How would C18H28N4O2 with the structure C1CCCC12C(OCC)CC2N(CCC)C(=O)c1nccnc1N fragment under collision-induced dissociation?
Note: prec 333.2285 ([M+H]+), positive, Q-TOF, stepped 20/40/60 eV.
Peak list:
(79.055 1000) = C6H7+
(333.229 528) = C18H29N4O2+
(107.086 515) = C8H11+
(153.128 196) = C10H17O+
(181.109 193) = C8H13N4O+
(94.041 189) = C4H4N3+
(77.039 179) = C6H5+
(210.186 153) = C13H24NO+
(125.097 131) = C8H13O+
(91.055 128) = C7H7+
(96.056 128) = C4H6N3+
(81.070 126) = C6H9+
